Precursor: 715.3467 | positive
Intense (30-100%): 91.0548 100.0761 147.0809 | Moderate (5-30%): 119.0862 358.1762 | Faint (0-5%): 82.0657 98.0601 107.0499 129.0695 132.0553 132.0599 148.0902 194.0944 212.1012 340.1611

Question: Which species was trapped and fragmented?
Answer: [2M+H]+
Question: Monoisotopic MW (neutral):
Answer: 357.1689
Question: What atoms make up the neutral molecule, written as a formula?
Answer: C19H23N3O4
Question: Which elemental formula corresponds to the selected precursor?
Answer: C38H47N6O8+
Question: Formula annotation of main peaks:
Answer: 358.1762 C19H24N3O4+; 212.1012 C9H14N3O3+; 147.0809 C10H11O+; 119.0862 C9H11+; 100.0761 C5H10NO+; 91.0548 C7H7+; 82.0657 C5H8N+
Question: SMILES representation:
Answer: COc1ccccc1C1(NC(=O)c2coc(CN3CCC(O)C3)n2)CC1
Question: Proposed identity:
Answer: 2-{[(3S)-3-hydroxypyrrolidin-1-yl]methyl}-N-[1-(2-methoxyphenyl)cyclopropyl]-1,3-oxazole-4-carboxamide
Question: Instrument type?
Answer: Bruker timsTOF Pro 2
Question: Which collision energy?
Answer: 60 eV
Question: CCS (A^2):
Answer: 249.7
